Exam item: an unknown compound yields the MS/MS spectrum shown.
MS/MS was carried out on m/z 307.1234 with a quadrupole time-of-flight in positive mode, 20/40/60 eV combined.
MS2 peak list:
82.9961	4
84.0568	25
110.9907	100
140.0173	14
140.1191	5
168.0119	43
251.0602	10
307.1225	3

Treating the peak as [M+H]+ leaves a neutral of 307.1234 - 1.0073 = 306.1161 Da.
At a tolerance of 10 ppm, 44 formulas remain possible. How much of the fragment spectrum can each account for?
C14H18N4O2S +3.5 ppm, 100%
C10H18N4O7 -4.7 ppm, 100%
C9H19ClN8S +6.3 ppm, 100%
Both C14H18N4O2S and C10H18N4O7 account for the product ions equally. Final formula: C14H18N4O2S (+3.5 ppm, RDBE 8).
Reading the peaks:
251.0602 C10H11N4O2S+, loss of butene (C4H8)
168.0119 C7H6NO2S+, loss of C7H13N3
140.1191 C7H14N3+, loss of C7H5NO2S
140.0173 C6H6NOS+, loss of C8H13N3O
110.9907 C5H3OS+, loss of C9H16N4O
84.0568 C3H6N3+, loss of C11H13NO2S
82.9961 C4H3S+, loss of C10H16N4O2
Annotation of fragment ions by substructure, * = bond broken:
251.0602 *n1cc(NC(=O)CNC(=O)c2ccsc2)cn1
168.0119 *C(=O)CNC(=O)c1ccsc1
140.1191 *Nc1cnn(C(C)(C)C)c1
140.0173 *CNC(=O)c1ccsc1
Confirmed: CC(C)(C)n1cc(NC(=O)CNC(=O)c2ccsc2)cn1 (C14H18N4O2S).
